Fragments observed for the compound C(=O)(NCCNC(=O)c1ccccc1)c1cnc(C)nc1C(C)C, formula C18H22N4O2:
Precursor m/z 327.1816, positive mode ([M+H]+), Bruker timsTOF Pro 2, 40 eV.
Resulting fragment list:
strong (>30%): 163.087 105.034
medium (5-30%): 145.076 135.092 94.065 77.039 148.075 118.065
weak (<5%): 122.060 206.129 67.055
CCS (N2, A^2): 184.4
